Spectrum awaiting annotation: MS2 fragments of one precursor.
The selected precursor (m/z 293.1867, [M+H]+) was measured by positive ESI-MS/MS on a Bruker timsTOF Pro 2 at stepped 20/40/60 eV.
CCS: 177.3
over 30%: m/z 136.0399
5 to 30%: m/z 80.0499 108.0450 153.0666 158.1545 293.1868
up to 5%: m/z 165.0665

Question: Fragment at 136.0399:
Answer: C7H6NO2+
Question: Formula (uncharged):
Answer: C16H24N2O3
Question: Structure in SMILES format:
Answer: Cc1cc(=O)[nH]cc1C(=O)NCC1CCOC1C(C)(C)C
